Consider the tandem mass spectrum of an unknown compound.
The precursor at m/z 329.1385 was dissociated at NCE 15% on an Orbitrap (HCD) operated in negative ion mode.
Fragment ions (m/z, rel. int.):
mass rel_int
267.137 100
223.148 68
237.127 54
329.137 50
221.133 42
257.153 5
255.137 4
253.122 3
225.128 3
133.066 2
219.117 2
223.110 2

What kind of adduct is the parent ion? [M-H]-. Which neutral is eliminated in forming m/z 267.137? CH2O3. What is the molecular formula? C19H22O5. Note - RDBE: 9. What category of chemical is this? Terpene lactones. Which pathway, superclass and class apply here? Terpenoids; Diterpenoids; Gibberellins. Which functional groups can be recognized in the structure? carboxylic acid; lactone; alcohol. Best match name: 13-Deoxy-Isogibberellic acid. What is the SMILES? C=C1CC23CC1CCC2C1=CC2OC(=O)C(C)(C2O)C1C3C(=O)O. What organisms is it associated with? Spinacia oleracea.
